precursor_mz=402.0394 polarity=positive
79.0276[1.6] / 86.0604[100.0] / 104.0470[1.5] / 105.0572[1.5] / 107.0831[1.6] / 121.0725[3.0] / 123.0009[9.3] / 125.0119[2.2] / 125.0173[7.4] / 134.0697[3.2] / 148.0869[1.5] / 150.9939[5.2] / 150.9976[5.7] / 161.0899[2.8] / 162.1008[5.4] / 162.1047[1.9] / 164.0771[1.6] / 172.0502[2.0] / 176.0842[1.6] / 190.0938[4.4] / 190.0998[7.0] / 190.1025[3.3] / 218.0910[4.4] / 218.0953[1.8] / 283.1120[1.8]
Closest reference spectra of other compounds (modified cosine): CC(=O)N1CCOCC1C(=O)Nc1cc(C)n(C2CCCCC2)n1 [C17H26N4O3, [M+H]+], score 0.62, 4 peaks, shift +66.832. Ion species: [M+Na]+. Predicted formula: C17H15Cl2N3O3. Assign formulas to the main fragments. 150.9939 C8H4ClO+; 123.0009 C7H4Cl+; 86.0604 C4H8NO+. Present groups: amide; lactam; benzene ring; pyridine; aryl chloride. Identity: 4-[2-(2,3-dichlorophenoxy)propanoyl]-8-methyl-1H,2H,3H,4H-pyrido[2,3-b]pyrazin-2-one. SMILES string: Cc1ccnc2c1NC(=O)CN2C(=O)C(C)Oc1cccc(Cl)c1Cl. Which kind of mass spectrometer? Bruker timsTOF Pro 2. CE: 60 eV. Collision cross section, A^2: 194.6.
